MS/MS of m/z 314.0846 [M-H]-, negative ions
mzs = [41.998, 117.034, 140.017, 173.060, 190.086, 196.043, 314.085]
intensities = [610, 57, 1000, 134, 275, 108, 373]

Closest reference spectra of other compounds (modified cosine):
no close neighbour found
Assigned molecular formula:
C17H17NO3S
Which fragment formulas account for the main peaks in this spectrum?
196.043 C9H10NO2S-; 190.086 C11H12NO2-; 173.060 C11H9O2-; 140.017 C6H6NOS-; 117.034 C8H5O-; 41.998 CNO-
How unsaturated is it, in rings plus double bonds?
10
Any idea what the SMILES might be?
O=C(Cc1cccs1)NCCC(O)c1cc2ccccc2o1
Which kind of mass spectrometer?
Orbitrap ID-X
CE:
15% (normalized)
